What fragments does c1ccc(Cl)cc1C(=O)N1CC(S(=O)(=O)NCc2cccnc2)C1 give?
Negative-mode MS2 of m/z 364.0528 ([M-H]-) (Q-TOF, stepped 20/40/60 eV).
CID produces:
| m/z | Intensität | Zuordnung |
| --- | --- | --- |
| 63.963 | 0.03 | O2S- |
| 64.971 | 0.14 | HO2S- |
| 78.035 | 0.11 | C5H4N- |
| 111.001 | 0.06 | C6H4Cl- |
| 133.078 | 0.04 |  |
| 153.013 | 0.03 | C6H5N2OS- |
| 154.007 | 1.00 | C7H5ClNO- |
| 171.023 | 0.29 | C6H7N2O2S- |
| 180.022 | 0.02 | C9H7ClNO- |
| 194.038 | 0.39 | C10H9ClNO- |
| 300.091 | 0.37 |  |
| 364.053 | 0.81 | C16H15ClN3O3S- |
